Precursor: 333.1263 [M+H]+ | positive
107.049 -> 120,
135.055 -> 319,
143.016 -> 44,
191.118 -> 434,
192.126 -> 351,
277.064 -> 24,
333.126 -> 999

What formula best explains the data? C17H20N2O3S
Predicted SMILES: CCCCOc1ccc(C=NNS(=O)(=O)c2ccccc2)cc1
Instrument: Orbitrap ID-X
Energy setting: NCE 20
